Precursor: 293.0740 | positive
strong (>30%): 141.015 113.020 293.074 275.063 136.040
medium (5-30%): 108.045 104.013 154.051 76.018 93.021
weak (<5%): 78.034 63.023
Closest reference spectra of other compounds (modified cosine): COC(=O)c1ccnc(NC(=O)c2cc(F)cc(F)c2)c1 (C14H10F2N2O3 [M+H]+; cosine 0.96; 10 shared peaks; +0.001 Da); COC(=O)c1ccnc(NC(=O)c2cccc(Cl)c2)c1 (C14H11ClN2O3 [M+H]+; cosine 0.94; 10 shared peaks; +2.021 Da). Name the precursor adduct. [M+H]+. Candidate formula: C14H10F2N2O3. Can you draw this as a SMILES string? COC(=O)c1ccnc(NC(=O)c2ccc(F)c(F)c2)c1. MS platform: Bruker timsTOF Pro 2. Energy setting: stepped 20/40/60 eV. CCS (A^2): 163.5.
